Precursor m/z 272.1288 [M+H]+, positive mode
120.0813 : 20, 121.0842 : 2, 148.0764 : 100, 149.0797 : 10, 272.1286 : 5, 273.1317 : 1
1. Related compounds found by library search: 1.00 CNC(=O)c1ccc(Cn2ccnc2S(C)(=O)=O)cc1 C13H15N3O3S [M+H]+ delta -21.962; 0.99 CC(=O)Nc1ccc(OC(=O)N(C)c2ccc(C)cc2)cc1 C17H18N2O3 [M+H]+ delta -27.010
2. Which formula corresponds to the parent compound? C16H17NO3
3. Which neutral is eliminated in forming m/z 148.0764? C7H8O2
4. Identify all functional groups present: methoxy; carbamate; benzene ring
5. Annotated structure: COc1ccc(OC(=O)N(C)c2ccc(C)cc2)cc1
6. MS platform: Bruker timsTOF Pro 2
7. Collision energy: 20 eV
8. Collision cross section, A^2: 164.2
